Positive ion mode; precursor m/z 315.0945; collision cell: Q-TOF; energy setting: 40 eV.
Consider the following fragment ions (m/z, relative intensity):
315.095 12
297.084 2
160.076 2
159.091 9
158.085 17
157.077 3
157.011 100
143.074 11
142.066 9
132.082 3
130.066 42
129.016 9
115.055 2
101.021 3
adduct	[M+H]+
formula	C17H12F2N2O2
name	3,5-difluoro-4-hydroxy-N-[(quinolin-4-yl)methyl]benzamide
smiles	O=C(NCc1ccnc2ccccc12)c1cc(F)c(O)c(F)c1
